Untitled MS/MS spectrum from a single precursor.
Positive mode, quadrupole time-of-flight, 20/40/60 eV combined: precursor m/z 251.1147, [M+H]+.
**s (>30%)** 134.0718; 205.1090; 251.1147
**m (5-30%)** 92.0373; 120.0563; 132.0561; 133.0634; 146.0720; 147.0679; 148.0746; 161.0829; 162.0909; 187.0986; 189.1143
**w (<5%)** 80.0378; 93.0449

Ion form [M+H]+; neutral M computed as 251.1147 - 1.0073 = 250.1074.
Considering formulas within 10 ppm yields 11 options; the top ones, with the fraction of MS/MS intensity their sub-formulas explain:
C11H14N4O3 +3.3 ppm, 90%
C11H22O2S2 +5.2 ppm, 38%
C9H11FN8 -6.6 ppm, 55%
Top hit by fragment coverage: C11H14N4O3 [+3.3 ppm, RDBE 7]
Fragment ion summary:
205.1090 C10H13N4O+, loss of formic acid (or H2O + CO) (CH2O2)
189.1143 C10H13N4+, loss of CH2O3
187.0986 C10H11N4+, loss of CH4O3
161.0829 C8H9N4+, loss of C3H6O3
147.0679 C7H7N4+, loss of C4H8O3
146.0720 C8H8N3+, loss of C3H7NO3
134.0718 C7H8N3+, loss of C4H7NO3
132.0561 C7H6N3+, loss of C4H9NO3
120.0563 C6H6N3+, loss of C5H9NO3
Explained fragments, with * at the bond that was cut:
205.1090 *C(C)(O)CNc1nccn2nc(C)cc12
189.1143 *C(*)(C)CNc1nccn2nc(C)cc12
187.0986 *C(*)(C)CNc1nccn2nc(C)cc12
161.0829 *CNc1nccn2nc(C)cc12
All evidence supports C11H14N4O3 with the connectivity Cc1cc2c(NCC(C)(O)C(=O)O)nccn2n1.
